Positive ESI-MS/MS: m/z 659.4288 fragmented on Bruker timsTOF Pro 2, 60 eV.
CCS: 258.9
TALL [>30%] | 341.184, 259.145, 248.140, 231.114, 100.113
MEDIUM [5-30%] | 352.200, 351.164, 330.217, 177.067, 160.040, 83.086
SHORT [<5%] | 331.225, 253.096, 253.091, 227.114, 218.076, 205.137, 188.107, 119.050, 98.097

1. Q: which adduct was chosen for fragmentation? [2M+H]+
2. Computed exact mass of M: 329.2103
3. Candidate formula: C19H27N3O2
4. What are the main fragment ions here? 330.217 C19H28N3O2+, 259.145 C15H19N2O2+, 248.140 C13H18N3O2+, 231.114 C13H15N2O2+, 100.113 C6H14N+
5. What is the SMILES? O=C(NCc1cccc(C(=O)N2CCCC2)c1)NC1CCCCC1
6. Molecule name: 1-cyclohexyl-3-{[3-(pyrrolidine-1-carbonyl)phenyl]methyl}urea
